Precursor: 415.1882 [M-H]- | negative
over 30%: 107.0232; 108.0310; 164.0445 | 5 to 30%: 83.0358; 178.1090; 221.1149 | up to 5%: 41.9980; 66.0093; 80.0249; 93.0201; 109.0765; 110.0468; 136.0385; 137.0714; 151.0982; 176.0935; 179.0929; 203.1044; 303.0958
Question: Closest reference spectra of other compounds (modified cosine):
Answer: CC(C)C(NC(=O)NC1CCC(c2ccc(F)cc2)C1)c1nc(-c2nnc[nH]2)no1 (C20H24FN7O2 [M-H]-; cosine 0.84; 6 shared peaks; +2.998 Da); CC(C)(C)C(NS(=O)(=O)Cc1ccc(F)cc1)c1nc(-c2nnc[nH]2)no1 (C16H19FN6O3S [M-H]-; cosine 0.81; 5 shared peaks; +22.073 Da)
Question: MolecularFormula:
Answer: C23H24N6O2
Question: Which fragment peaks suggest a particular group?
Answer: 41.9980 = cyanate
Question: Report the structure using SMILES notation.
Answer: C(CC(C)C)(NC(=O)Cc1ccc(-c2ccccc2)cc1)c1nc(-c2ncn[nH]2)no1
Question: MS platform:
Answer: Orbitrap ID-X
Question: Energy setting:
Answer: NCE 60
